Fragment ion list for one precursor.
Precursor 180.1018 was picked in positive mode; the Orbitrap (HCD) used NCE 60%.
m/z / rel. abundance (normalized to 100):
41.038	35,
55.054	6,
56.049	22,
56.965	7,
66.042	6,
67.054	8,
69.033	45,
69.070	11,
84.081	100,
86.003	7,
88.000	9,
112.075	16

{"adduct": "[M+H-H2O]+", "neutral_mass": "197.1052", "precursor_ion": "C10H14NO2+", "fragments": "112.075 C6H10NO+, 84.081 C5H10N+, 69.070 C5H9+, 69.033 C4H5O+, 67.054 C5H7+, 56.049 C3H6N+, 55.054 C4H7+, 41.038 C3H5+", "diagnostic_ions": "84.081 = tetrahydropyridinium (piperidine type)", "formula": "C10H15NO3", "rdbe": "4", "groups": "carboxylic acid, amide, piperidine", "smiles": "O=C(O)C1CCCN(C(=O)C2CC2)C1"}
